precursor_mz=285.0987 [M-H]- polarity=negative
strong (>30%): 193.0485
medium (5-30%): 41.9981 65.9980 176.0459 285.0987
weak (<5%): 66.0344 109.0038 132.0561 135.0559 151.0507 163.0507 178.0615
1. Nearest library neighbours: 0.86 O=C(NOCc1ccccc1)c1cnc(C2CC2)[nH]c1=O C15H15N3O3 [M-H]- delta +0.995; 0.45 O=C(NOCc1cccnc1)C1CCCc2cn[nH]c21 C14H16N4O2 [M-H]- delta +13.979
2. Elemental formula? C14H14N4O3
3. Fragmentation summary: 193.0485 C8H7N3O3-, 178.0615 C8H8N3O2-, 176.0459 C8H6N3O2-, 132.0561 C7H6N3-, 41.9981 CNO-
4. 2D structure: O=C(NOCc1cccnc1)c1cc(=O)[nH]c(C2CC2)n1
5. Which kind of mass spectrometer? Orbitrap ID-X
6. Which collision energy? 20% (normalized)
